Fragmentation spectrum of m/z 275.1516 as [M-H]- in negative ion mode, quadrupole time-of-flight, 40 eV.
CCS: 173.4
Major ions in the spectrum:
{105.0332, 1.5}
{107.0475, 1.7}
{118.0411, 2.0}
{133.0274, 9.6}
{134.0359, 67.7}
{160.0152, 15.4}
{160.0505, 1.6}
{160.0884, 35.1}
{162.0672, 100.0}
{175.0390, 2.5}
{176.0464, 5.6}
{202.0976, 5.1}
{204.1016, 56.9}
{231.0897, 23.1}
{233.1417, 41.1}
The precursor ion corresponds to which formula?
C14H19N4O2-
Which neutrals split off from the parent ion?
C2H2O (ketene) to 233.1417
Neutral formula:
C14H20N4O2
Which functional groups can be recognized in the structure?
amide; urea; pyridine; pyrrolidine
Assigned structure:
CCN(C(C)=O)c1ccc(NC(=O)N2CCCC2)cn1
